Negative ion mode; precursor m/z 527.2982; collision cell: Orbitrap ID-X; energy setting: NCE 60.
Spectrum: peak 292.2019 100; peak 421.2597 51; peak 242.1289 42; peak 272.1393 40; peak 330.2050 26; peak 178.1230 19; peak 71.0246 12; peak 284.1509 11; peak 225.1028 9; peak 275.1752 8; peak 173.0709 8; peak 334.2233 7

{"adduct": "[M+HCOO]-", "formula": "C26H38N6O3", "smiles": "C(CCCN=C(N)N)(NC(=O)C12CC3CC(CC(C3)C1)C2)C(=O)NC(Cc1ccccc1)C(N)=O"}
